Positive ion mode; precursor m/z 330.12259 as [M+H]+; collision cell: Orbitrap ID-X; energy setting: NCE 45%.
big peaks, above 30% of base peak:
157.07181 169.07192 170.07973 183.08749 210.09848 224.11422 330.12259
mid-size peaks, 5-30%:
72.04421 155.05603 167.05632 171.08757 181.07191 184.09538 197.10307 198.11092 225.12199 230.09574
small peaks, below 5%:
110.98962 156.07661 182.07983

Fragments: 210.09848 C8H12N5O2+, 183.08749 C7H11N4O2+, 157.07181 C5H9N4O2+
Formula: C12H19N5O4S
Smiles: O=S(=O)(C1CC1)N1CCN(c2nc(OC)nc(OC)n2)CC1
